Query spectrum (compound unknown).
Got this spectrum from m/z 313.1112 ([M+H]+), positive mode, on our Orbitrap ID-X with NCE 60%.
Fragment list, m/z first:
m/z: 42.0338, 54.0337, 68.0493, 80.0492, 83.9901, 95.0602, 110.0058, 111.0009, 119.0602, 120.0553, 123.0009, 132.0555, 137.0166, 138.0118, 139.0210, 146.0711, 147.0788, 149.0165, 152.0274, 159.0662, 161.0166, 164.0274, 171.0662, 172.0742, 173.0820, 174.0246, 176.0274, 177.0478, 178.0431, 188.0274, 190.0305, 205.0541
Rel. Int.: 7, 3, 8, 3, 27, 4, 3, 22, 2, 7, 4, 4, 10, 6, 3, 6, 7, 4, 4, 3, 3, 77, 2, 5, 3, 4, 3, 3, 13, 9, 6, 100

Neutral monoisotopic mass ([M+H]+): 313.1112 - 1.0073 = 312.1039 Da
5 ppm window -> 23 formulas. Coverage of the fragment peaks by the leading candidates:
C13H14F2N4O3 +1.7 ppm, 77%
C16H16N4OS -1.8 ppm, 100%
C9H13FN10S +3.2 ppm, 99%
The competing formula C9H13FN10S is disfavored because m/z 139.0210, explained by C16H16N4OS as C7H7OS+, is not a subformula ion of it.
Taking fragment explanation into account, C16H16N4OS ranks highest (-1.8 ppm; RDBE 11).
Top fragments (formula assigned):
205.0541 C9H9N4S+, loss of C7H8O
190.0305 C8H6N4S+, loss of C8H11O
188.0274 C9H6N3S+, loss of C7H11NO
172.0742 C9H8N4+, loss of C7H9OS
111.0009 C4H3N2S+, loss of C12H14N2O
Q: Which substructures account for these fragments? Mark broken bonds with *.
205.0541 *Sc1nccnc1-n1nc(C)cc1C
172.0742 *c1nccnc1-n1nc(C)cc1C
111.0009 *Sc1nccnc1*
The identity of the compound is COc1ccc(Sc2nccnc2-n2nc(C)cc2C)cc1, formula C16H16N4OS.
